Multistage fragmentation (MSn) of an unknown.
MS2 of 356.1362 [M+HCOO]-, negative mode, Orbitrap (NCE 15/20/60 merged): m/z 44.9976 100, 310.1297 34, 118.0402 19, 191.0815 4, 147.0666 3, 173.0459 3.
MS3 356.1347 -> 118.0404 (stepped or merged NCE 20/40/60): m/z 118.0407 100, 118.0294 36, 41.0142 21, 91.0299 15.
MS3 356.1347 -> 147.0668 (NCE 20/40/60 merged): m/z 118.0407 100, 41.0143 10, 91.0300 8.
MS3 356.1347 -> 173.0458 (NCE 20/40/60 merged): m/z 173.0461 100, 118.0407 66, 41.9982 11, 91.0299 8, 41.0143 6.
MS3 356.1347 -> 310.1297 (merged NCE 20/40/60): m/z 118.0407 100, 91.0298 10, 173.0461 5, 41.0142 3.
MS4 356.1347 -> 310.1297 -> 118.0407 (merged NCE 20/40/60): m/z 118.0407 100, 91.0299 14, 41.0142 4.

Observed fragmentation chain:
C17H18N5O4- -(C11H14N2O4)-> C6H4N3-
C17H18N5O4- -(C9H13NO3)-> C8H5N4O-
C17H18N5O4- -(CH2O2)-> C16H16N5O2- -(C10H12N2O2)-> C6H4N3-
Question: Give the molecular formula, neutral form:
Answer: C16H17N5O2
Question: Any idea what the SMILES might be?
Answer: COc1ccc(CNC(=O)NCc2nnc3ccccn23)cc1
